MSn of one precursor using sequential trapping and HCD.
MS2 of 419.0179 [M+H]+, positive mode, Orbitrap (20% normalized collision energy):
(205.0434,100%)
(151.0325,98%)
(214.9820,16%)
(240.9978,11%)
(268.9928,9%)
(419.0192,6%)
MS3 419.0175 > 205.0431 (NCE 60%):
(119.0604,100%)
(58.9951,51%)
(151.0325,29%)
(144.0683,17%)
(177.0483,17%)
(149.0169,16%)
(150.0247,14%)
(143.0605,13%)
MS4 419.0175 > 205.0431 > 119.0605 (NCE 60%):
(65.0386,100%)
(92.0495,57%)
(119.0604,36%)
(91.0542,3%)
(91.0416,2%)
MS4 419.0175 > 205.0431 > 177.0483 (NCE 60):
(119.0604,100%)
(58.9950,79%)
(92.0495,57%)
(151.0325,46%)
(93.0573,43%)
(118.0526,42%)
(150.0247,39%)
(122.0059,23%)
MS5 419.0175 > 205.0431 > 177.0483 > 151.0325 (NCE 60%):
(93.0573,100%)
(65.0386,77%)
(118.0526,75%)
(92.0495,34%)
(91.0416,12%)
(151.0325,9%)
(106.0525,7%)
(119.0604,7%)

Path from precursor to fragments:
C17H16BrN4O2S+ -(C7H7BrN2O)-> C10H9N2OS+ -(C3H2OS)-> C7H7N2+
C17H16BrN4O2S+ -(C7H7BrN2O)-> C10H9N2OS+ -(CO)-> C9H9N2S+ -(C2H2)-> C7H7N2S+
formula: C17H15BrN4O2S
smiles: CC(Sc1nc2ccccc2[nH]1)C(=O)NN=Cc1cc(Br)ccc1O
name: KH7
